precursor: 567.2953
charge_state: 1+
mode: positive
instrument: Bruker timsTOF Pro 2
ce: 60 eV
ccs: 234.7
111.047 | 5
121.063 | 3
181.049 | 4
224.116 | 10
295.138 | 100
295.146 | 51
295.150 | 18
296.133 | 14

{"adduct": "[2M+Na]+", "formula": "C16H20N2O2", "smiles": "c12cc(OC)ccc1n(C)c(C)c2C(=O)N1CCCC1"}
